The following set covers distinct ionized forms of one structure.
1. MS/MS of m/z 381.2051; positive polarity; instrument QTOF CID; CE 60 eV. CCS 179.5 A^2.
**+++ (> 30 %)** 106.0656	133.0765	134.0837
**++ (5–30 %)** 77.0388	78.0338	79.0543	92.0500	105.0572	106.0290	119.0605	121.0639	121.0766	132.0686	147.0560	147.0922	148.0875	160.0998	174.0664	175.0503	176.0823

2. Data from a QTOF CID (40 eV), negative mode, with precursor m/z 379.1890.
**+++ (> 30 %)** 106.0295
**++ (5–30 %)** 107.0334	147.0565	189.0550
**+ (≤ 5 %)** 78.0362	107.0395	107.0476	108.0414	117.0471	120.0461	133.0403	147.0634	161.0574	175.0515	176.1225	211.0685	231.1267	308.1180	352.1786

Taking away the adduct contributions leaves 380.1978 from 381.2051 as [M+H]+; 380.1963 from 379.1890 as [M-H]-.
Question: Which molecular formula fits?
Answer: C20H24N6O2
Question: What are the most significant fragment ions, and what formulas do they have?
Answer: from the [M+H]+ precursor, 176.0823 C9H10N3O+, 148.0875 C8H10N3+, 134.0837 C8H10N2+, 133.0765 C8H9N2+, 132.0686 C8H8N2+
Question: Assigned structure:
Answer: Cc1cc(C(=O)NCc2ccc(N3CCN(C)CC3)nc2)c2c(C)noc2n1
Question: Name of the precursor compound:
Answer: 3,6-dimethyl-N-{[6-(4-methylpiperazin-1-yl)pyridin-3-yl]methyl}-[1,2]oxazolo[5,4-b]pyridine-4-carboxamide
